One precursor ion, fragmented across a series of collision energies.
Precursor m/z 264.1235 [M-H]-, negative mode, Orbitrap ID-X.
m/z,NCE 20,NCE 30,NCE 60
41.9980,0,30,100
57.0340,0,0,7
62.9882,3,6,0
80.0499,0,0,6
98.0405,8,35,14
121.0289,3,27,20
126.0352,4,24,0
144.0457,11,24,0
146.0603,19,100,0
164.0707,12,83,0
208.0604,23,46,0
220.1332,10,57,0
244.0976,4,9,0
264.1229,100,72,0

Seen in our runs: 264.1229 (C14H18NO4-) tops the low-energy scan, 41.9980 (CNO-) tops the high-energy scan.
Fragments	220.1332 C13H18NO2-; 208.0604 C10H10NO4-; 164.0707 C9H10NO2-; 146.0603 C9H8NO-; 121.0289 C7H5O2-; 41.9980 CNO-
Formula	C14H19NO4
Smiles	CC(NC(=O)OC(C)(C)C)c1ccc(C(=O)O)cc1
